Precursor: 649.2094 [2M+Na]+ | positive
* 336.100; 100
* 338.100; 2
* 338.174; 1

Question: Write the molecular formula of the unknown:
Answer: C13H19N3O4S
Question: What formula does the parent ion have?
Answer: C26H38N6NaO8S2+
Question: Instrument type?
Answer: Bruker timsTOF Pro 2
Question: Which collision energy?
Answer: 40 eV
Question: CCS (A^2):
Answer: 255.0
